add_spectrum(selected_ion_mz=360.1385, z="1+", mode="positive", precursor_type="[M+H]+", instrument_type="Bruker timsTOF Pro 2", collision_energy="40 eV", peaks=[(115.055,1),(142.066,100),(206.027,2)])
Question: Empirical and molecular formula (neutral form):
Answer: C18H21N3O3S
Question: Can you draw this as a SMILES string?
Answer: O=C1CN(S(=O)(=O)Cc2cccc3cccnc23)C2CCCCC2N1
